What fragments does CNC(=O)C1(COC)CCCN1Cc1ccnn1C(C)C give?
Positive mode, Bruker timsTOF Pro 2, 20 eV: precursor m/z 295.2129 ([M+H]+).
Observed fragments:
-----
81.045   180
114.092   67
123.093   999
171.114   39
185.129   73
236.176   71
295.213   145
-----
CCS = 169.3
